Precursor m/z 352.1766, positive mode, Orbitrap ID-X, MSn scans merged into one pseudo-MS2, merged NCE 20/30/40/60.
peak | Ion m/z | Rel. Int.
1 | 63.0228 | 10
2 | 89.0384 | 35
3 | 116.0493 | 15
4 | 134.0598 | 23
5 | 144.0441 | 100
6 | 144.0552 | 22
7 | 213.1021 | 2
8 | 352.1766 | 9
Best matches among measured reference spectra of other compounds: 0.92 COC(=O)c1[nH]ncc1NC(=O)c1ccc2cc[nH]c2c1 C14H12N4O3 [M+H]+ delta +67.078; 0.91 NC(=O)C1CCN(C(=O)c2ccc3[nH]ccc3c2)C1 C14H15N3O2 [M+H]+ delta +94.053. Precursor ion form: [M+H]+. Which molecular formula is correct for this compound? C19H21N5O2. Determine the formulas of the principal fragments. 144.0552 C8H6N3+; 144.0441 C9H6NO+; 134.0598 C8H8NO+. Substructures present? amide, benzene ring, indole, pyrrolidine. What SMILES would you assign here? CN(C)c1cncc(OC2CCN(C(=O)c3ccc4[nH]ccc4c3)C2)n1.
